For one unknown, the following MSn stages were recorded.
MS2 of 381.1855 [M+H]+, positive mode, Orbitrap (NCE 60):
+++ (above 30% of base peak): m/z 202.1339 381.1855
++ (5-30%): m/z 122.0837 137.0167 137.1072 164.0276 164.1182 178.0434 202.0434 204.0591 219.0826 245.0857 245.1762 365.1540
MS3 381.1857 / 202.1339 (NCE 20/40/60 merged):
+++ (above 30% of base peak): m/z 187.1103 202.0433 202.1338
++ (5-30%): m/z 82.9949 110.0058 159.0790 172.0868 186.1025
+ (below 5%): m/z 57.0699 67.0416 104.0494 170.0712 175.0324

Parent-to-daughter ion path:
C20H25N6S+, minus C8H9N3S gives C12H16N3+
Elemental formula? C20H24N6S
SMILES: CC(C)(C)c1ccc(N2CC3CN(c4nc5cnccc5s4)CC3C2)nn1
